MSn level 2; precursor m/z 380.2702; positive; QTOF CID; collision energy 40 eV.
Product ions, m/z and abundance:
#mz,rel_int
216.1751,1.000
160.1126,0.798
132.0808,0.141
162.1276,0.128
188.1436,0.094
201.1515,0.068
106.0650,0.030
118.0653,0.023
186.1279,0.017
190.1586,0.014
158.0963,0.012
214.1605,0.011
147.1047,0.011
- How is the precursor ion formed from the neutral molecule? [M+H]+
- Neutral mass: 379.2624
- Elemental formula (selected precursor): C24H34N3O+
- Major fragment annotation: 216.1751 C15H22N+, 160.1126 C11H14N+, 132.0808 C9H10N+
- Peak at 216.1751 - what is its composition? C15H22N+
- Neutral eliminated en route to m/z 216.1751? C9H12N2O
- what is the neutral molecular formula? C24H33N3O
- Anyone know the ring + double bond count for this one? 10
- Notes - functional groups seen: secondary amine, aniline nitrogen, benzene ring, pyridine, piperidine
- Structure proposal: c1cc(C(C)(C)C)ccc1N1CCC(NC2CCOC2c2cccnc2)CC1
- Identify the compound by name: 1-(4-tert-butylphenyl)-N-[(2R,3S)-2-(pyridin-3-yl)oxolan-3-yl]piperidin-4-amine
